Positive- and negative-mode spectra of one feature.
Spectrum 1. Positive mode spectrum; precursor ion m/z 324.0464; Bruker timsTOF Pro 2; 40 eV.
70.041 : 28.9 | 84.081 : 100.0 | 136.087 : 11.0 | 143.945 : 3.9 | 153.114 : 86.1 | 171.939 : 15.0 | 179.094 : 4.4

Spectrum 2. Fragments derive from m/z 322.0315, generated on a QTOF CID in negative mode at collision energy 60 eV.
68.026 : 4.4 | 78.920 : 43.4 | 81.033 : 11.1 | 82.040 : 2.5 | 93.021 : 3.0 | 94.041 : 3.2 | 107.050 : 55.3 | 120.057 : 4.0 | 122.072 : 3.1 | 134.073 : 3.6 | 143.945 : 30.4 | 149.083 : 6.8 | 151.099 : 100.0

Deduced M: 323.0391 from 324.0464 as [M+H]+; 323.0388 from 322.0315 as [M-H]-.
FORMULA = C12H14BrN5O
FRAGMENTS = from the [M+H]+ precursor, 171.939 C5H3BrNO+; 153.114 C7H13N4+; 136.087 C7H10N3+; 84.081 C5H10N+; 70.041 C2H4N3+
SMILES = O=C(c1cc(Br)c[nH]1)N1CCCCC1c1nc[nH]n1
